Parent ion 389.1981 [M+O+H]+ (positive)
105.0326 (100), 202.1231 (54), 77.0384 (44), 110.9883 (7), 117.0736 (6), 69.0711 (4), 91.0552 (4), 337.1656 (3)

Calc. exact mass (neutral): 372.1950
Provide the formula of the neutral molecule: C23H24N4O
What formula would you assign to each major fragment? 105.0326 C7H5O+; 91.0552 C7H7+; 77.0384 C6H5+; 69.0711 C5H9+
Structural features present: amide, benzene ring, pyridine, pyrazole
Proposed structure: O=C(C=C1CCCCC1)NCc1cn(-c2ccccc2)nc1-c1ccncc1
Which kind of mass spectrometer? Bruker timsTOF Pro 2
Collision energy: 60 eV
CCS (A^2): 192.3
